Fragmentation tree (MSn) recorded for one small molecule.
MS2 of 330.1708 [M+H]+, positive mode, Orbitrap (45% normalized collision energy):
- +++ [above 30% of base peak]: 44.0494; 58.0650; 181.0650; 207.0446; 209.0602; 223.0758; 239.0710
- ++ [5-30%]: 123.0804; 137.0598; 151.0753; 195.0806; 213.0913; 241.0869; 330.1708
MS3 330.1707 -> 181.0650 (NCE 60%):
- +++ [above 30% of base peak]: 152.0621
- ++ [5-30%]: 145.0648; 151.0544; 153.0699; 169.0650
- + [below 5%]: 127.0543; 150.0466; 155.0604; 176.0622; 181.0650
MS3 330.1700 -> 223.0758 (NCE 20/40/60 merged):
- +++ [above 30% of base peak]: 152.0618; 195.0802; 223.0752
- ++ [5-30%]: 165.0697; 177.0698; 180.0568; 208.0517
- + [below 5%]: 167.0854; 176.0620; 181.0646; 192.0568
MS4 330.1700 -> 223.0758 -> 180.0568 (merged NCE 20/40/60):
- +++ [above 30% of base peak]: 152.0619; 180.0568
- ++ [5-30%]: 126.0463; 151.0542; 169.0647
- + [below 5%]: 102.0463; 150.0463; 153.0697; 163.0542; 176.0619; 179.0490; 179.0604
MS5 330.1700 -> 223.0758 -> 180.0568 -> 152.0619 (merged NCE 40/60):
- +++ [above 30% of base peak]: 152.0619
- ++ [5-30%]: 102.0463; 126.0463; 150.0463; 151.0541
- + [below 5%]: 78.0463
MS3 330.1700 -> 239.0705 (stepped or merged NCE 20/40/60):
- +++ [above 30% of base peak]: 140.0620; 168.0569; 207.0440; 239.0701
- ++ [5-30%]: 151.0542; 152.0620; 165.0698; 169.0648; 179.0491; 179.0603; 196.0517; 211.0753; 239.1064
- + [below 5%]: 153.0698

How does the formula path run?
C19H24NO4+ -(C6H15NO3)-> C13H9O+
C19H24NO4+ -(C4H13NO2)-> C15H11O2+ -(C2H3O)-> C13H8O+ -(CO)-> C12H8+
C19H24NO4+ -(C4H13NO)-> C15H11O3+
Question: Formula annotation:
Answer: C19H23NO4
Question: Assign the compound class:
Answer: Alkaloids and derivatives / Morphinans
Question: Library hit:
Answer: Sinomenine
Question: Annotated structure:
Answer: COC1=CC2C3Cc4ccc(OC)c(O)c4C2(CCN3C)CC1=O
Question: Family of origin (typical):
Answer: Menispermaceae
